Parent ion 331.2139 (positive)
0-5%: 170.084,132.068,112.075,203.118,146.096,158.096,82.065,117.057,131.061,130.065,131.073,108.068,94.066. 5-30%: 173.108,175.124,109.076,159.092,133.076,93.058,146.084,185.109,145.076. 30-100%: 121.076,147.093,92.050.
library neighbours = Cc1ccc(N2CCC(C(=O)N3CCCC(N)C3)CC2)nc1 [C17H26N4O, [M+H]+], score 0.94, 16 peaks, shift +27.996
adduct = [M+H]+
formula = C18H26N4O2
fragments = 147.093 C9H11N2+, 121.076 C7H9N2+, 92.050 C6H6N+
groups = amide; pyridine; piperidine; pyrrolidine
smiles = Cc1ccc(N2CCC(C(=O)N3CC(C)C(C(N)=O)C3)CC2)nc1
name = (3S,4S)-4-methyl-1-[1-(5-methylpyridin-2-yl)piperidine-4-carbonyl]pyrrolidine-3-carboxamide
instrument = Bruker timsTOF Pro 2
collision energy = 60 eV
ccs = 175.4
